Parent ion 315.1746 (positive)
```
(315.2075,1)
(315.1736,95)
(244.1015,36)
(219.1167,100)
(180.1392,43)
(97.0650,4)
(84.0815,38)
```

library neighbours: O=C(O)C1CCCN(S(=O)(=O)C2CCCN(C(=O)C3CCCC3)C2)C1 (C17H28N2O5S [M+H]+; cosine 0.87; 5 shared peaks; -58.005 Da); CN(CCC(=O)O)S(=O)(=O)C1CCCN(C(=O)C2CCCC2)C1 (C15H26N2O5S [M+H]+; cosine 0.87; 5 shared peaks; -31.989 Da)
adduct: [M+H]+
formula: C15H26N2O3S
fragments: 219.1167 C9H19N2O2S+; 180.1392 C11H18NO+; 84.0815 C5H10N+
diagnostic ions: 84.0815 = tetrahydropyridinium (piperidine type)
rdbe: 4
smiles: O=C(C1CCCC1)N1CCCC(S(=O)(=O)N2CCCC2)C1
instrument: Bruker timsTOF Pro 2
collision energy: 20 eV
ccs: 255.2
